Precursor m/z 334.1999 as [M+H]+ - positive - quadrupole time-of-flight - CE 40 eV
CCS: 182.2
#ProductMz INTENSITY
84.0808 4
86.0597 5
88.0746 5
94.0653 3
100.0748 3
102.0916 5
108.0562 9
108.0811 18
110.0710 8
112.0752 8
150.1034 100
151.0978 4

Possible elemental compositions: C14H27F4NO3 (-0.2 ppm), C13H28N5O3P (-1.1 ppm), C15H23N7O2 (+3.9 ppm), C12H27N7O2S (-6.2 ppm), C17H32ClNOS (+9.9 ppm); 21 CHNOPSFCl formulas within 10 ppm. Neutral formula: C15H23N7O2. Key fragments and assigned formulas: 150.1034 C8H12N3+, 110.0710 C5H8N3+, 108.0562 C5H6N3+, 88.0746 C4H10NO+, 86.0597 C4H8NO+. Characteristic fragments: 84.0808 = tetrahydropyridinium (piperidine type). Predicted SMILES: O=C1C(n2cc(CN(C)CCO)nn2)CCCN1c1cnn(C)c1.
